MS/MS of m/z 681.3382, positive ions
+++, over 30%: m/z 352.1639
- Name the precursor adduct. [2M+Na]+
- So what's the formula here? C18H23N3O3
- Can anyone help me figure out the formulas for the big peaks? 352.1639 C18H23N3NaO3+
- Instrument: Bruker timsTOF Pro 2
- Which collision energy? 20 eV
- Collision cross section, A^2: 247.5
